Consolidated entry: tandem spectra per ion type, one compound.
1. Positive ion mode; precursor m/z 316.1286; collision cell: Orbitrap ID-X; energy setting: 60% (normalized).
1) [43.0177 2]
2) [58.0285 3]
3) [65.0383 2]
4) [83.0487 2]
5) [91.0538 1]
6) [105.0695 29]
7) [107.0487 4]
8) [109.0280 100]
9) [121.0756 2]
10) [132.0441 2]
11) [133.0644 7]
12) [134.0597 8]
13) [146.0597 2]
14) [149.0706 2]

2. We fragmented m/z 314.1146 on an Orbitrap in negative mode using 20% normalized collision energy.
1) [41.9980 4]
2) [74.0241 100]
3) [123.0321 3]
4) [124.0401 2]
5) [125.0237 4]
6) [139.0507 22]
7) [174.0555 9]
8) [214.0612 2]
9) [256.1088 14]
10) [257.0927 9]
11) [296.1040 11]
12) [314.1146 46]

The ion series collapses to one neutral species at 315.1213 from 316.1286 as [M+H]+; 315.1219 from 314.1146 as [M-H]-.
1. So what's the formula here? C16H17N3O4
2. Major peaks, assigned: from the [M-H]- precursor, 296.1040 C16H14N3O3-; 257.0927 C14H13N2O3-; 256.1088 C14H14N3O2-; 174.0555 C10H8NO2-; 74.0241 C2H4NO2-
3. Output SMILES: CC(=NNC(=O)c1ccoc1C)c1ccccc1OCC(N)=O
